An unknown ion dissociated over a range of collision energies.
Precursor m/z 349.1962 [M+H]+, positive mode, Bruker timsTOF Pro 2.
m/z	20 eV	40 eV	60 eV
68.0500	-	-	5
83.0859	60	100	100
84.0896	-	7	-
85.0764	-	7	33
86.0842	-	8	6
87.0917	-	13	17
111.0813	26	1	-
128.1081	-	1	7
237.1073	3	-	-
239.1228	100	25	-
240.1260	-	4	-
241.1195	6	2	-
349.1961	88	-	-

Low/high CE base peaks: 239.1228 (C9H20FN2O2S+) / 83.0859 (C6H11+).
fragments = 239.1228 C9H20FN2O2S+; 111.0813 C7H11O+; 87.0917 C4H11N2+; 85.0764 C4H9N2+; 83.0859 C6H11+
formula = C16H29FN2O3S
smiles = CC(C)(CF)CS(=O)(=O)N1CCN(C(=O)C2CCCCC2)CC1
